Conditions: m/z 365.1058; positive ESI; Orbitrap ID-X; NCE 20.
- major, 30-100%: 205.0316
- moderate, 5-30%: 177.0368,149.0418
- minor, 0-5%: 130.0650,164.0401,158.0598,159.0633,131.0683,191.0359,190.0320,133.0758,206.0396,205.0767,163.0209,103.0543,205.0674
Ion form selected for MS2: [M+H]+
What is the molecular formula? C19H16N4O2S
Which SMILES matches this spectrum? Cc1ccc(-n2nnnc2SCc2cc(=O)oc3cc(C)ccc23)cc1
